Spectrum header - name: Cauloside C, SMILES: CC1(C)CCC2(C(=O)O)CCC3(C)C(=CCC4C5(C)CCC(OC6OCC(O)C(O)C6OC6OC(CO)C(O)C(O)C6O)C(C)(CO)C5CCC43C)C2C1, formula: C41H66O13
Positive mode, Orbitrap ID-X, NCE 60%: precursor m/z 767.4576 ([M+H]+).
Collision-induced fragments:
(69.033 0.59)
(73.028 0.58)
(81.070 0.59)
(85.028 0.94)
(95.085 0.93)
(97.028 0.67)
(105.070 0.66)
(107.085 0.80)
(109.101 0.59)
(119.085 1.00)
(121.101 0.62)
(133.101 0.75)
(145.101 0.50)
(147.117 0.53)
(189.164 0.84)
(201.164 0.49)
